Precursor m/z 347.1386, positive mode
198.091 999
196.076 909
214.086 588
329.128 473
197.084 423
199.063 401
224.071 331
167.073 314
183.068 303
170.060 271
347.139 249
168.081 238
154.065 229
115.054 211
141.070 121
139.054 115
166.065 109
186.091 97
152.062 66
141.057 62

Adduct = [M+H]+
Neutral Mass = 346.1317
Candidate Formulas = C21H18N2O3 (-1.2 ppm), C11H24FN2O7P (+2.3 ppm), C10H20F2N4O7 (+3.8 ppm), C12H27ClN2O5S (-4.6 ppm); 40 CHNOPSFCl formulas within 5 ppm
Formula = C21H18N2O3
Smiles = Cc1cccc(O)c1NC(=O)c1cncc(-c2ccc3c(c2)CCO3)c1
Instrument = Orbitrap ID-X, MSn scans merged into one pseudo-MS2
Collision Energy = stepped or merged NCE 20/40/45/60
